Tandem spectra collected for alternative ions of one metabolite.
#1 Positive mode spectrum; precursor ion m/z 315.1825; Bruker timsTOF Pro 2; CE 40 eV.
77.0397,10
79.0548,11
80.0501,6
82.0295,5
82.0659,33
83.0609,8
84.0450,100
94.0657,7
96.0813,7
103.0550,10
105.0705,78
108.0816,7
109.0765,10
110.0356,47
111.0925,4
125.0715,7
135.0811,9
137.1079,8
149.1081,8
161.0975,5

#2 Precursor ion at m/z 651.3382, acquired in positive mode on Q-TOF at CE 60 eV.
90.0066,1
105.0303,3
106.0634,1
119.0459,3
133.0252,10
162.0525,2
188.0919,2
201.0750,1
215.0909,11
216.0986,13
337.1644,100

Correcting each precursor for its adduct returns 314.1752 from 315.1825 as [M+H]+, 314.1745 from 651.3382 as [2M+Na]+.
Question: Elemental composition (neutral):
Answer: C17H22N4O2
Question: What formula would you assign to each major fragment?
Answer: from the [M+H]+ precursor, 110.0356 C4H4N3O+; 105.0705 C8H9+; 84.0450 C4H6NO+; 82.0659 C5H8N+; 79.0548 C6H7+
Question: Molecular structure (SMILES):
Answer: Cc1cccc(C)c1OC1CCN(C(=O)c2cn(C)nn2)CC1
Question: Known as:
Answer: 4-(2,6-dimethylphenoxy)-1-(1-methyl-1H-1,2,3-triazole-4-carbonyl)piperidine
